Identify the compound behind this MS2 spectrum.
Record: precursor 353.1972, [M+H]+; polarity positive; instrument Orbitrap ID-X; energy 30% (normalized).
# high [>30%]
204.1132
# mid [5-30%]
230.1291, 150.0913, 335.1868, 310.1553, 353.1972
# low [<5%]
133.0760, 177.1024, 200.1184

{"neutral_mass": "352.1899", "precursor_ion": "C20H25N4O2+", "fragments": "335.1868 C20H23N4O+, 310.1553 C18H20N3O2+, 230.1291 C13H16N3O+, 204.1132 C11H14N3O+, 150.0913 C9H12NO+", "neutral_losses": "H2O (water) to 335.1868", "formula": "C20H24N4O2", "rdbe": "11", "groups": "amide, methoxy, aniline nitrogen, benzene ring, piperazine, pyrimidine", "smiles": "COc1ccccc1N1CCN(C(=O)c2cc(C)nc(C3CC3)n2)CC1"}
